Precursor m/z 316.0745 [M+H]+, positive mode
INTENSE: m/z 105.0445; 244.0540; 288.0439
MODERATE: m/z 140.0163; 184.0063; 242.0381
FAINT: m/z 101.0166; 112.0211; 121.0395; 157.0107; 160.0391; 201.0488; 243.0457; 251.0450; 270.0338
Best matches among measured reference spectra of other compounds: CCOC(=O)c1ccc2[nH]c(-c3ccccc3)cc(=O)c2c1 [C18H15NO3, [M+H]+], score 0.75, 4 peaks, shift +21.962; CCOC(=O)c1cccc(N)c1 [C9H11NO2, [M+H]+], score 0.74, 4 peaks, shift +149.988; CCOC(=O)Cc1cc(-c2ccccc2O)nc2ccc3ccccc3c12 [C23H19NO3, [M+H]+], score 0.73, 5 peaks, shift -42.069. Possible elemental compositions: C18H9F4N (+0.4 ppm), C10H20Cl2N3O2P (+0.6 ppm), C15H13N3O3S (-1.7 ppm), C10H16F2NO6P (-3.5 ppm); 33 CHNOPSFCl formulas within 5 ppm. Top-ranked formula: C15H13N3O3S. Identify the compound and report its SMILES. CCOC(=O)c1sc2nc(-c3ccncc3)[nH]c(=O)c2c1C. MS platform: Orbitrap ID-X. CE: NCE 60.
